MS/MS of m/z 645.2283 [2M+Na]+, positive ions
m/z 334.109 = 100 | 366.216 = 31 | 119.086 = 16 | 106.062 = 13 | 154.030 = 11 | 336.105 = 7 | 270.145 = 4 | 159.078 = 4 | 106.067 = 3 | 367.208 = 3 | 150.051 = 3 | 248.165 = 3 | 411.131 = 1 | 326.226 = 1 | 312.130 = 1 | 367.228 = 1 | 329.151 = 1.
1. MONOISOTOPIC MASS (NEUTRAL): 311.1191
2. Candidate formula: C15H21NO4S
3. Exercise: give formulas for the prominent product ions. 334.109 C15H21NNaO4S+, 154.030 C5H9NNaOS+, 119.086 C9H11+, 106.062 C5H9NNa+
4. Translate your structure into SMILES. CCc1ccc(CS(=O)(=O)N2C(C)CCC2C(=O)O)cc1
5. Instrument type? Bruker timsTOF Pro 2
6. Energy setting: 20/40/60 eV combined
7. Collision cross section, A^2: 249.0
